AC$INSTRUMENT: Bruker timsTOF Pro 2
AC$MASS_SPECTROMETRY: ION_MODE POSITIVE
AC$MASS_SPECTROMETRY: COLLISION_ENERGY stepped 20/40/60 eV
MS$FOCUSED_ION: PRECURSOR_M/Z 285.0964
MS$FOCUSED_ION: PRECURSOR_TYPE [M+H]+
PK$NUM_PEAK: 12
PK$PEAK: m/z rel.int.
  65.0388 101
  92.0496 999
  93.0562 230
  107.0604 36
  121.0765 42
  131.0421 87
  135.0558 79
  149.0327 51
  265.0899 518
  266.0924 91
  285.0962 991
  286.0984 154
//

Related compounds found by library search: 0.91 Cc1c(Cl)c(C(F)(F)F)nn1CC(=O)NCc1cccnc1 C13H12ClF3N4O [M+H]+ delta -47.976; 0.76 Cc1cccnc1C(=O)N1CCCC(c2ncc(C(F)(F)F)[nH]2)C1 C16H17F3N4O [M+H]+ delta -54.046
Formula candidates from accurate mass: C9H21ClN4S2 (-1.7 ppm), C12H11F3N4O (+2.2 ppm), C7H14F2N6O2S (+8.5 ppm); 34 CHNOPSFCl formulas within 10 ppm
Formula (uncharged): C12H11F3N4O
Characteristic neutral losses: FH (hydrogen fluoride) to 265.0899
Name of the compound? N-[(pyridin-3-yl)methyl]-2-[3-(trifluoromethyl)-1H-pyrazol-1-yl]acetamide
Assigned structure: O=C(Cn1ccc(C(F)(F)F)n1)NCc1cccnc1
